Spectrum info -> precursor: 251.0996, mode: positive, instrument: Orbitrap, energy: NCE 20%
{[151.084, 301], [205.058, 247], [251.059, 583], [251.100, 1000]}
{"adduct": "[M+Na]+", "formula": "C10H16N2O4", "smiles": "CC(=O)N1CCN(C(=O)CCC(=O)O)CC1", "name": "4-(4-acetylpiperazin-1-yl)-4-oxobutanoic acid"}
